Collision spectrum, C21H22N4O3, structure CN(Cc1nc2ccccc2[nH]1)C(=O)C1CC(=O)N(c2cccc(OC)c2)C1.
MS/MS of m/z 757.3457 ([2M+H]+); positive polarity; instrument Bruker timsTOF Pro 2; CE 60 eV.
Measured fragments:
131.061 100 <C8H7N2+>
162.106 6
244.107 18 <C13H14N3O2+>
244.112 4
Ion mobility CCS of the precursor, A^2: 261.9
